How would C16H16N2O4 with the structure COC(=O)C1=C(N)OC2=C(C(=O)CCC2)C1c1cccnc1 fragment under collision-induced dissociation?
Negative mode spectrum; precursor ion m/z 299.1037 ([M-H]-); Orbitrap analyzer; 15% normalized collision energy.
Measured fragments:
98.0241;100 = C4H4NO2-|111.0445;62 = C6H7O2-|
65.9980;6 = C3NO-
